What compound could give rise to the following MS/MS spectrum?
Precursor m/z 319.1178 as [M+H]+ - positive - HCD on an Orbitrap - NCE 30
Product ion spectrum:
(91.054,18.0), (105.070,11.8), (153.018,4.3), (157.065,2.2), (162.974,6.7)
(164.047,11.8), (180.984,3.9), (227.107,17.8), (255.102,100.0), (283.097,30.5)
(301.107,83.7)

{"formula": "C17H18O6", "smiles": "O=c1cc(CCc2ccccc2)oc2c1C(O)C(O)C(O)C2O", "name": "Agarotetrol"}
